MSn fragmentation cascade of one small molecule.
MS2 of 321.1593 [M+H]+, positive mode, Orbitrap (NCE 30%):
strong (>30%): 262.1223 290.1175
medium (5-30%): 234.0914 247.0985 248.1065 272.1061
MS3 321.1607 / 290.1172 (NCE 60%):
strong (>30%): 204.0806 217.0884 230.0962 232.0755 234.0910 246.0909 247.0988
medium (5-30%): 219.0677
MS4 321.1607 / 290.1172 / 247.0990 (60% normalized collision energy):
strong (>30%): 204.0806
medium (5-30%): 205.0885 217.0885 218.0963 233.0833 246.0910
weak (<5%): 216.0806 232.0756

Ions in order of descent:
C20H21N2O2+, minus CH5N gives C19H16NO2+, minus C2H3O gives C17H13NO+
- Neutral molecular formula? C20H20N2O2
- Write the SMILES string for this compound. COc1cccc(-c2[nH]c3ccccc3c2C2CCC(=O)N2C)c1
